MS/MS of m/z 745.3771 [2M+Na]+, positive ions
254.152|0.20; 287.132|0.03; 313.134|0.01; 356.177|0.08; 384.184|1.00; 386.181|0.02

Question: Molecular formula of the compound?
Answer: C18H27N5OS
Question: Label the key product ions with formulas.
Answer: 384.184 C18H27N5NaOS+, 254.152 C15H21NNaO+
Question: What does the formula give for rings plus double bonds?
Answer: 8
Question: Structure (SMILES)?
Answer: CCn1nnnc1SCCC(=O)Nc1c(C(C)C)cccc1C(C)C
Question: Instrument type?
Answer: Bruker timsTOF Pro 2
Question: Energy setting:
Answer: stepped 20/40/60 eV
Question: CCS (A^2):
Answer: 263.6
